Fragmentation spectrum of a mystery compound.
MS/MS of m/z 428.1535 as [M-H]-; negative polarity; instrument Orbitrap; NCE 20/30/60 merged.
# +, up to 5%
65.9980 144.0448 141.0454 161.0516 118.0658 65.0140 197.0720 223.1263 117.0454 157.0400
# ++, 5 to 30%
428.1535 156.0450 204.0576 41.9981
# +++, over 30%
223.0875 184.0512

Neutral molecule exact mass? 429.1601
Fragment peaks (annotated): 223.0875 C14H11N2O-, 184.0512 C10H6N3O-, 156.0450 C10H6NO-
What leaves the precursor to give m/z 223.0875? C10H8FN3O
Best-fit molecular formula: C24H20FN5O2
Elucidated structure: CC(NC(=O)c1cn[nH]c1-c1ccccc1F)c1ccc(NC(=O)c2ccncc2)cc1
